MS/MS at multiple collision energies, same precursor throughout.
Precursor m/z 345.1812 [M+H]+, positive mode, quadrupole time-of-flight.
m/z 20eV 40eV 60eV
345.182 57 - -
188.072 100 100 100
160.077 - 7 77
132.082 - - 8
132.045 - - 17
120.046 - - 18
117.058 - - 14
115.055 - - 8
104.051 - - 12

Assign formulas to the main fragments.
188.072 C11H10NO2+; 160.077 C10H10NO+; 132.045 C8H6NO+; 120.046 C7H6NO+; 117.058 C8H7N+; 104.051 C7H6N+
Determine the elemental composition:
C19H24N2O4
Tentative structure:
O=C(O)CCC1CCCN(C(=O)c2ccc(N3CCCC3=O)cc2)C1
Molecule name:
3-{1-[4-(2-oxopyrrolidin-1-yl)benzoyl]piperidin-3-yl}propanoic acid
